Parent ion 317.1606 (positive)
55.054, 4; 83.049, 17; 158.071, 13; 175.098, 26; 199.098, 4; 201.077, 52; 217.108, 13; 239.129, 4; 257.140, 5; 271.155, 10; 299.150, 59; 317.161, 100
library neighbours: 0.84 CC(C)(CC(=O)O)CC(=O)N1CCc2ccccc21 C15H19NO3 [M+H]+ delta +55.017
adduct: [M+H]+
formula: C16H20N4O3
fragments: 299.150 C16H19N4O2+, 217.108 C11H13N4O+, 201.077 C10H9N4O+, 175.098 C9H11N4+, 83.049 C5H7O+
smiles: Cn1cnnc1-c1cccc(NC(=O)CC(C)(C)CC(=O)O)c1
name: 3,3-dimethyl-5-{[3-(4-methyl-4H-1,2,4-triazol-3-yl)phenyl]amino}-5-oxopentanoic acid
instrument: Orbitrap ID-X
collision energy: NCE 20/45/60 merged
